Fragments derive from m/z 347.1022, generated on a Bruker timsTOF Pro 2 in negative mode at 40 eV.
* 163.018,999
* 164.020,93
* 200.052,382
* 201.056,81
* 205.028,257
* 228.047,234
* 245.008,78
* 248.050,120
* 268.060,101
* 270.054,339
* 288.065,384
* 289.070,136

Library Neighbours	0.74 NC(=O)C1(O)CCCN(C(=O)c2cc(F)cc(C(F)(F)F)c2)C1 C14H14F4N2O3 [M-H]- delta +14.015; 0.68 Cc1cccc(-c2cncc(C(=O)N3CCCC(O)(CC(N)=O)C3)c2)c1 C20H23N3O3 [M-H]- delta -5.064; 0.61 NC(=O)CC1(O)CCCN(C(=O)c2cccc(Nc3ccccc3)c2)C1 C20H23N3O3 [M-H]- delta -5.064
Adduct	[M-H]-
Formula	C15H16F4N2O3
Fragments	288.065 C13H10F4NO2-; 270.054 C13H8F4NO-; 268.060 C13H9F3NO2-; 248.050 C13H8F2NO2-; 205.028 C9H5F4O-; 200.052 C12H7FNO-; 163.018 C7H3F4-
Rdbe	7
Groups	amide; alcohol; benzene ring; piperidine; trifluoromethyl; aryl fluoride
Smiles	NC(=O)CC1(O)CCCN(C(=O)c2cc(F)cc(C(F)(F)F)c2)C1
